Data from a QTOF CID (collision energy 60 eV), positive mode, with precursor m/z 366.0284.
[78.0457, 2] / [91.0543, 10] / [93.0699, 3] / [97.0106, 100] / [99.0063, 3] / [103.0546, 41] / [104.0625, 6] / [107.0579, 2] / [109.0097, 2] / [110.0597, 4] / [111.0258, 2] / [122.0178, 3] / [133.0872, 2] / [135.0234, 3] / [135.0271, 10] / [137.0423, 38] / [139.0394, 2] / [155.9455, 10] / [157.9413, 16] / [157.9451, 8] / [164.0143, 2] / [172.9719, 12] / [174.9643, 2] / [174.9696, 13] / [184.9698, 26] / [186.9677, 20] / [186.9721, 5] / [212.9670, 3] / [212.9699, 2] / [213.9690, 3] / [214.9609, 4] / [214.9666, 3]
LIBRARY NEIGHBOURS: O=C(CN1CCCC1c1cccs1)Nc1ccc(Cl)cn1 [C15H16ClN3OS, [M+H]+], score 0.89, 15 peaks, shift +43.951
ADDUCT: [M+H]+
FORMULA: C15H16BrN3OS
FRAGMENTS: 184.9698 C6H6BrN2+, 137.0423 C8H9S+, 97.0106 C5H5S+
SMILES: c1(Br)ccc(NC(=O)CN2CCCC2c2cccs2)nc1
